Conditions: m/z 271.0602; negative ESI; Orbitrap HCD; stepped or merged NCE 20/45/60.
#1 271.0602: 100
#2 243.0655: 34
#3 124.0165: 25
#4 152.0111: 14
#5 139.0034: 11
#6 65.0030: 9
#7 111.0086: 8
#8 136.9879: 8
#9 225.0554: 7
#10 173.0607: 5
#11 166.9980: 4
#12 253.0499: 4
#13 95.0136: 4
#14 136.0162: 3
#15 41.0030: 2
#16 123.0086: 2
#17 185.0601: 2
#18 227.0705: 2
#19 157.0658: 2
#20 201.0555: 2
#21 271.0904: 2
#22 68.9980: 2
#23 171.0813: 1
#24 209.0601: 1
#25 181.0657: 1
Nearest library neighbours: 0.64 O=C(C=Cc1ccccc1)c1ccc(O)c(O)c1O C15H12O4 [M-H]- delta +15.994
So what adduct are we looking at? [M-H]-
Identify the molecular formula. C15H12O5
Can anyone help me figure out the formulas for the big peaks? 243.0655 C14H11O4-, 152.0111 C7H4O4-, 124.0165 C6H4O3-
Report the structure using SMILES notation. c1cccc(C2CC(=O)c3c(cc(O)c(O)c3O)O2)c1
What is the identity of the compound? (2S)-dihydrobaicalein
